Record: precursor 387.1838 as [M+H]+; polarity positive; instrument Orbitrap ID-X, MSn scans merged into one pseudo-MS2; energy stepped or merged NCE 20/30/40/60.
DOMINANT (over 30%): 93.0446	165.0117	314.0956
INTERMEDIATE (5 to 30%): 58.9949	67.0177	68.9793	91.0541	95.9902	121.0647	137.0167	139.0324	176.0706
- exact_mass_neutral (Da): 386.1776
- Which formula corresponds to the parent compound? C20H26N4O2S
- What's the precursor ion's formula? C20H27N4O2S+
- Annotate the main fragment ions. 314.0956 C16H16N3O2S+, 165.0117 C7H5N2OS+, 139.0324 C6H7N2S+, 137.0167 C6H5N2S+, 121.0647 C8H9O+
- Enter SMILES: CCN(CC)C(CNC(=O)c1sc2nccn2c1C)c1cccc(OC)c1
